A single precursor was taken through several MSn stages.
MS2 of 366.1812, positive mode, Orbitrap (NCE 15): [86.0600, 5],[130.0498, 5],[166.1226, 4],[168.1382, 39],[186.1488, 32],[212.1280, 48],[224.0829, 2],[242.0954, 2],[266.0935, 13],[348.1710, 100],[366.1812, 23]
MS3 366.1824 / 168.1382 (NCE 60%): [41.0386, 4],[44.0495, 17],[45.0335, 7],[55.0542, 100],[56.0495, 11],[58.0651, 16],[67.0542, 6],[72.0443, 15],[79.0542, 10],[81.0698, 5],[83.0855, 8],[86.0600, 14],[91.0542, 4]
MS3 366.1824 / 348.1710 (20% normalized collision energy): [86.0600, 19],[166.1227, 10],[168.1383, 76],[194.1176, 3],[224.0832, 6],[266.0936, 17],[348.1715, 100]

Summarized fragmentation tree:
C18H25FN3O4+, minus C8H7FN2O3 gives C10H18NO+
C18H25FN3O4+, minus H2O gives C18H23FN3O3+
Question: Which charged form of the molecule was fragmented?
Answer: [M+H]+
Question: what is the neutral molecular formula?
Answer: C18H24FN3O4
Question: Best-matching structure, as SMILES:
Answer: NC(=O)c1cc(NC(=O)N2CCOCC2C2CCCCC2O)ccc1F
